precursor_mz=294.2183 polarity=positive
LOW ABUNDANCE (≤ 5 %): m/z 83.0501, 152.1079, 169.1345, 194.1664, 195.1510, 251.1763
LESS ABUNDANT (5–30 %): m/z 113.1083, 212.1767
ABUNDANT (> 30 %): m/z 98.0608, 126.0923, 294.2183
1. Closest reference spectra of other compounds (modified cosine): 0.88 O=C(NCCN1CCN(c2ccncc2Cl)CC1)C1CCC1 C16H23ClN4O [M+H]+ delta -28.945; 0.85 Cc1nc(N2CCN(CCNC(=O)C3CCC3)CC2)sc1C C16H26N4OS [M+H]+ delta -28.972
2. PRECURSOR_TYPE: [M+H]+
3. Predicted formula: C16H27N3O2
4. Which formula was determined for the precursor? C16H28N3O2+
5. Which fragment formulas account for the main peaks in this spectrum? 126.0923 C7H12NO+, 113.1083 C6H13N2+, 98.0608 C5H8NO+
6. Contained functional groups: amide; tertiary amine; piperazine
7. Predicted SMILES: CC1CC1C(=O)N1CCN(CCNC(=O)C2CCC2)CC1
8. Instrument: Bruker timsTOF Pro 2
9. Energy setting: stepped 20/40/60 eV
10. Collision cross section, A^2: 179.1
